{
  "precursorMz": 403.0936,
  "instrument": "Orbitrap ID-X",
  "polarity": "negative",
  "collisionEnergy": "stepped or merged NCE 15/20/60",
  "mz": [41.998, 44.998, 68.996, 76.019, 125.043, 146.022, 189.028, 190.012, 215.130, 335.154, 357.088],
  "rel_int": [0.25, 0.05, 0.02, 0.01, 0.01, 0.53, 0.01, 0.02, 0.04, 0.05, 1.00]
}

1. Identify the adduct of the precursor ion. [M+HCOO]-
2. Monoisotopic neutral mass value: 358.0963
3. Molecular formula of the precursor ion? C17H18F3N2O4S-
4. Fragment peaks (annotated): 357.088 C16H16F3N2O2S-, 146.022 C6H3F3N-, 41.998 CNO-
5. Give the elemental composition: C16H17F3N2O2S
6. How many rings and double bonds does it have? 8
7. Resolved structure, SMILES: O=C(NCCC(CCO)c1cccs1)c1ccc(C(F)(F)F)nc1
